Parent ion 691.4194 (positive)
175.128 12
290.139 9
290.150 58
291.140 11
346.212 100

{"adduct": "[2M+H]+", "formula": "C19H27N3O3", "precursor_ion": "C38H55N6O6+", "smiles": "CC(C)(C)OC(=O)NCCC(=O)Nc1cccc2c1CN(C1CC1)C2", "instrument": "Bruker timsTOF Pro 2", "collision_energy": "stepped 20/40/60 eV", "ccs": "258.1"}
